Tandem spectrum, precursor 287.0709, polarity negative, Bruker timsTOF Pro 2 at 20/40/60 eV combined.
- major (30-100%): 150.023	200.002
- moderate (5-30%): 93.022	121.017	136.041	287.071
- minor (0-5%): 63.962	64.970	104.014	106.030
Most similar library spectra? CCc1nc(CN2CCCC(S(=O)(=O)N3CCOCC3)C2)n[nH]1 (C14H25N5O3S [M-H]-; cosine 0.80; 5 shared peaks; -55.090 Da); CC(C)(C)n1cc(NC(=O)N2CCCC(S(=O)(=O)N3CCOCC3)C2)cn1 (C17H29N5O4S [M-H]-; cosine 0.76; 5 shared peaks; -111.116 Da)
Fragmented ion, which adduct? [M-H]-
Which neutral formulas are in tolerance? C11H16N2O5S (+0.6 ppm), C13H13N4O2P (+2.0 ppm), C8H17FN2O6S (-3.3 ppm), C11H13FN2O6 (+8.4 ppm); 53 CHNOPSFCl formulas within 10 ppm
MolecularFormula: C11H16N2O5S
Can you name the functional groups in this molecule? phenol; methoxy; aniline nitrogen; sulfonamide; benzene ring; morpholine
Suggested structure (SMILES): COc1cccc(NS(=O)(=O)N2CCOCC2)c1O
Name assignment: N-(2-hydroxy-3-methoxyphenyl)morpholine-4-sulfonamide
